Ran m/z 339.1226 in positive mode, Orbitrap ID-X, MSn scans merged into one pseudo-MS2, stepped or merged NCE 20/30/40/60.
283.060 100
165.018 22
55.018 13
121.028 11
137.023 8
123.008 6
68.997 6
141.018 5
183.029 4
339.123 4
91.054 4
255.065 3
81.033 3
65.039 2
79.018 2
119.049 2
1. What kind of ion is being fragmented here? [M+H]+
2. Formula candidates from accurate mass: C9H22F3N4O2PS (0.0 ppm), C20H18O5 (-0.3 ppm), C10H20Cl2N8O (+4.8 ppm); 40 CHNOPSFCl formulas within 5 ppm
3. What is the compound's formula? C20H18O5
4. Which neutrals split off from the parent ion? C4H8 (butene) to 283.060
5. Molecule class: Phenylpropanoids and polyketides / Isoflavonoids
6. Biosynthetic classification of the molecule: Shikimates and Phenylpropanoids / Isoflavonoids / Isoflavones
7. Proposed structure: CC(C)=CCc1c(O)cc2occ(-c3ccc(O)cc3)c(=O)c2c1O
8. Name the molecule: Wighteone
9. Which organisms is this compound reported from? Lupinus albus, Erythrina suberosa and 25 more
